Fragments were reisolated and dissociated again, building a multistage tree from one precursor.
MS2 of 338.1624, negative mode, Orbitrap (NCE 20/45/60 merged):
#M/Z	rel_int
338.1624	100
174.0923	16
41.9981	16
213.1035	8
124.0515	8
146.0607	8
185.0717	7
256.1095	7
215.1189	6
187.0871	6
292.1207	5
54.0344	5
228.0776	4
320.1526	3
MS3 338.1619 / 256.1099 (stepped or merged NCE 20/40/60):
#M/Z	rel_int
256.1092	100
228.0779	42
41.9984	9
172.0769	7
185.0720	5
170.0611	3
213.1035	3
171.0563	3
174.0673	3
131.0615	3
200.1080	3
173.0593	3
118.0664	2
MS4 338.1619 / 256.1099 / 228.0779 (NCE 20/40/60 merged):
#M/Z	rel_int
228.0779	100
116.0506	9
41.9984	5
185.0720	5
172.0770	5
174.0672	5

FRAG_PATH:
C18H20N5O2-, minus C4H6N2 gives C14H14N3O2-, minus C2H4 gives C12H10N3O2-
Adduct	[M-H]-
Formula	C18H21N5O2
Smiles	CC(=NNC(=O)c1ccn(C)n1)c1ccc(NC(=O)C2CCC2)cc1
